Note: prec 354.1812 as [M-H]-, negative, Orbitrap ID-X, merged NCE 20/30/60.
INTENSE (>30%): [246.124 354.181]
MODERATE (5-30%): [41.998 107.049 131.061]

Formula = C20H25N3O3
Rdbe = 10
Groups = ketone, carbamate, benzene ring, pyrazole
Smiles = CC(C)(C)n1nc(C2CCC(=O)C2)cc1NC(=O)OCc1ccccc1
